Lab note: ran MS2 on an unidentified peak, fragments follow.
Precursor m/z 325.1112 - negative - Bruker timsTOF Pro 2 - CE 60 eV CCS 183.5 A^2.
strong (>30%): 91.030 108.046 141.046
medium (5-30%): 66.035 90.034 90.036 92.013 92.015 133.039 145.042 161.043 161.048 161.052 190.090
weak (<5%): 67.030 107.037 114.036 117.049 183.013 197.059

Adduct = [M-H]-
Formula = C17H15FN4O2
Smiles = Cc1ccc(C(=O)NCc2ccc(-n3ccnc3)c(F)c2)c(=O)[nH]1
